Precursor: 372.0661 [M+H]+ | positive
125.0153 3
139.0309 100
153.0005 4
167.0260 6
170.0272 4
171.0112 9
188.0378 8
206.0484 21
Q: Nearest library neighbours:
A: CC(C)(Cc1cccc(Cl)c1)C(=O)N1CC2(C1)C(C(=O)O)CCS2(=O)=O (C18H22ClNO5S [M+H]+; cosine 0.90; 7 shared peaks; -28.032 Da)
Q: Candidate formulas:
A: C9H13Cl2F2N9O (0.0 ppm), C9H17F3NO9P (-1.3 ppm), C16H18ClNO5S (-1.6 ppm), C8H15F5N5O2PS (-4.3 ppm); 77 CHNOPSFCl formulas within 5 ppm
Q: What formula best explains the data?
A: C16H18ClNO5S
Q: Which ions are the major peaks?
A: 206.0484 C7H12NO4S+; 171.0112 C7H7O3S+; 139.0309 C8H8Cl+
Q: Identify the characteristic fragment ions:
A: 125.0153 = chlorobenzyl
Q: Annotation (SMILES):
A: O=C(O)C1CCS(=O)(=O)C12CN(C(=O)CCc1ccccc1Cl)C2
Q: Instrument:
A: Orbitrap ID-X
Q: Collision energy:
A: NCE 30%
